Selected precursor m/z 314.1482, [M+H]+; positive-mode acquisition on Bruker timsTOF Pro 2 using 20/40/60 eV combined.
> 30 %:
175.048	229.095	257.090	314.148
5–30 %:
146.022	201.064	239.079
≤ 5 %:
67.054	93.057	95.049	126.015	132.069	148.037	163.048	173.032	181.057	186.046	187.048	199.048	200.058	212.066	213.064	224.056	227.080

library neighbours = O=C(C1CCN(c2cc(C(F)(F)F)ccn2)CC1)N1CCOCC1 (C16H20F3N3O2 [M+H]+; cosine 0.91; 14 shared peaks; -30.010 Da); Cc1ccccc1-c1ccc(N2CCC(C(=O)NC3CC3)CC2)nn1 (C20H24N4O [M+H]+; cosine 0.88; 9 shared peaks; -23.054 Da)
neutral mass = 313.1402
candidate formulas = C15H18F3N3O (+2.3 ppm), C9H23N5O5S (-3.4 ppm), C14H29Cl2NS (+3.7 ppm), C15H21F2N3S (-4.8 ppm), C14H20FN3O4 (-9.1 ppm); 34 CHNOPSFCl formulas within 10 ppm
formula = C15H18F3N3O
fragments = 257.090 C12H12F3N2O+, 229.095 C11H12F3N2+, 201.064 C9H8F3N2+, 175.048 C7H6F3N2+, 146.022 C6H3F3N+
smiles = C1CC1NC(=O)C1CCN(c2cc(C(F)(F)F)ccn2)CC1
